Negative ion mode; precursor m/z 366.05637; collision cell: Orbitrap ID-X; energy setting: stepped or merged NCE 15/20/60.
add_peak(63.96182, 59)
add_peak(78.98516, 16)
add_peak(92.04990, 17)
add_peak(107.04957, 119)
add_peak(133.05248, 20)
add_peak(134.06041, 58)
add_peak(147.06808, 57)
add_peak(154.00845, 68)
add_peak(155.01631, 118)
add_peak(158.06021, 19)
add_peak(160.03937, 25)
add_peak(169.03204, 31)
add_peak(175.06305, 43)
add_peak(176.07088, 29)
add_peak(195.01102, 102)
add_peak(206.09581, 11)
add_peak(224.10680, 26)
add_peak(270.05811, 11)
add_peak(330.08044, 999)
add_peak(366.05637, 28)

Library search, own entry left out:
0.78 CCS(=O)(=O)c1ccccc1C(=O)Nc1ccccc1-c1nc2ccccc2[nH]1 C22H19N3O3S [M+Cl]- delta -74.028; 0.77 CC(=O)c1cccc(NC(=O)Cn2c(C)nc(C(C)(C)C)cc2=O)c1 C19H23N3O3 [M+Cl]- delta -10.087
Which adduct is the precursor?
[M+Cl]-
What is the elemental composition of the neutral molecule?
C17H17NO4S
Common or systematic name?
N-(4-{2-[(4-methylphenyl)sulfonyl]acetyl}phenyl)acetamide
Proposed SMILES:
CC(=O)Nc1ccc(C(=O)CS(=O)(=O)c2ccc(C)cc2)cc1
